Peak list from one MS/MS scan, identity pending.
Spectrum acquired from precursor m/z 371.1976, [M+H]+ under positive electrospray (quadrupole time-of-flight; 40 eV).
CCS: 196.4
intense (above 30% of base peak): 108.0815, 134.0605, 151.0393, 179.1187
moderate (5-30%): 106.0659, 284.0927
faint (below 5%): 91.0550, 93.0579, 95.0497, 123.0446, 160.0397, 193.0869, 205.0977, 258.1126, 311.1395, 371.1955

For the [M+H]+ case the neutral comes to 371.1976 - 1.0073 = 370.1903 Da.
Filtering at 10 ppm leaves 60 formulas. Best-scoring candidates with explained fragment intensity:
C18H27FN2O5 -0.2 ppm, 95%
C14H26N8O2S +1.0 ppm, 96%
C21H26N2O4 +2.9 ppm, 100%
C16H27ClN6O2 +5.2 ppm, 100%
C15H27N6O3P +5.7 ppm, 100%
Parsimony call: C21H26N2O4 (+2.9 ppm, RDBE 10) beats C16H27ClN6O2, which covers the fragments equally but needs more heteroatom kinds.
Fragment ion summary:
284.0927 C16H14NO4+, loss of C5H13N
179.1187 C10H15N2O+, loss of C11H12O3
151.0393 C8H7O3+, loss of C13H20N2O
134.0605 C8H8NO+, loss of C13H19NO3
108.0815 C7H10N+, loss of C14H17NO4
106.0659 C7H8N+, loss of C14H19NO4
95.0497 C6H7O+, loss of C15H20N2O3
Structural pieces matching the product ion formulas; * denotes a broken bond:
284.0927 *Oc1cc(OC)ccc1C(=O)Nc1cc(C(*)=O)ccc1C
179.1187 *Nc1cc(C(=O)NCC)ccc1C
151.0393 *Oc1cc(OC)ccc1C(*)=O
108.0815 *Nc1cc(*)ccc1C
Compound: CCNC(=O)c1ccc(C)c(NC(=O)c2ccc(OC)cc2OC(C)C)c1; Formula: C21H26N2O4
